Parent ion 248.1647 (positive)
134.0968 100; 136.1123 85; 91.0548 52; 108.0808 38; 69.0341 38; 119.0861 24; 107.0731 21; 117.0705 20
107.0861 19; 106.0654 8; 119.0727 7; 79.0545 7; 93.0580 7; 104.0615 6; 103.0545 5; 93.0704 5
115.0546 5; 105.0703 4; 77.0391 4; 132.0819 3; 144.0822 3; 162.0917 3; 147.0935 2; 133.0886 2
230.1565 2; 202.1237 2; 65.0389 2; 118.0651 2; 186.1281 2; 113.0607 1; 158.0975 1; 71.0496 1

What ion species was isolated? [M+H]+. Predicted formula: C15H21NO2. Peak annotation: 136.1123 C9H14N+; 134.0968 C9H12N+; 91.0548 C7H7+. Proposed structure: CCc1cc(NC(=O)CC2CCOC2)ccc1C. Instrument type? Bruker timsTOF Pro 2. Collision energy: 40 eV. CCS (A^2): 163.0.
